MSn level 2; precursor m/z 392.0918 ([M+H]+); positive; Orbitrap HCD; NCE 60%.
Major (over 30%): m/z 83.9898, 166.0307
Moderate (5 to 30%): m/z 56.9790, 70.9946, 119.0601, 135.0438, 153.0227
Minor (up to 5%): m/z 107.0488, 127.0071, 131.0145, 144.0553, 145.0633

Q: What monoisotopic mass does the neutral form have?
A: 391.0851
Q: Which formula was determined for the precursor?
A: C18H14N7O2S+
Q: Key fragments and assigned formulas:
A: 166.0307 C6H6N4S+, 153.0227 C5H5N4S+, 135.0438 C8H7O2+
Q: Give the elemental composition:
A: C18H13N7O2S
Q: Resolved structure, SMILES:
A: c1ccc2c(c1)OCC(c1nn3c(Cn4nnc5ccccc54)nnc3s1)O2
